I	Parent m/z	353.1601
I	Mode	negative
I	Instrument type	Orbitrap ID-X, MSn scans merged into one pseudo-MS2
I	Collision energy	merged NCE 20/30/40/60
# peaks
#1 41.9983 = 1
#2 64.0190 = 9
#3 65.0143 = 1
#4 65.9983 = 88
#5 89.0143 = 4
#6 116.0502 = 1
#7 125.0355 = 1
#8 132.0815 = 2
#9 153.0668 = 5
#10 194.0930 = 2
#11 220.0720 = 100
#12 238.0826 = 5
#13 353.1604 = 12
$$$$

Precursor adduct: [M-H]-
What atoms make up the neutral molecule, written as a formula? C19H22N4O3
Structural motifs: amide, benzene ring, morpholine, pyrimidine
Output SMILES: CC1Cc2ccccc2N1C(=O)Cc1nc(=O)cc(N2CCOCC2)[nH]1
